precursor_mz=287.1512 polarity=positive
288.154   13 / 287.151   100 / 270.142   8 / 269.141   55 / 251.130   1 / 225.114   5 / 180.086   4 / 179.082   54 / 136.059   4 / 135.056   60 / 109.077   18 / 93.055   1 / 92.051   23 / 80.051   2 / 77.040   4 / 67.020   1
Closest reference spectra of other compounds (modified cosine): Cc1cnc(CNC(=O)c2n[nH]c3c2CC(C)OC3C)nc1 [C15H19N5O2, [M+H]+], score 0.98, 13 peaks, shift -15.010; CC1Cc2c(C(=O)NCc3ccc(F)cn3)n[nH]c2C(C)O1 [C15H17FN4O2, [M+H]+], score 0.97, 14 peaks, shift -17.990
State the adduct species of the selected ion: [M+H]+
Monoisotopic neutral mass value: 286.1430
Molecular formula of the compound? C15H18N4O2
Ion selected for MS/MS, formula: C15H19N4O2+
Assigned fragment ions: 269.141 C15H17N4O+; 179.082 C9H11N2O2+; 135.056 C7H7N2O+; 109.077 C6H9N2+; 92.051 C6H6N+
Losses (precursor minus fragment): H2O (water) to 269.141
SMILES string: CC1Cc2c(C(=O)NCc3ccccn3)n[nH]c2C(C)O1
Instrument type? Bruker timsTOF Pro 2
CE: 20/40/60 eV combined
Collision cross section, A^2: 170.9
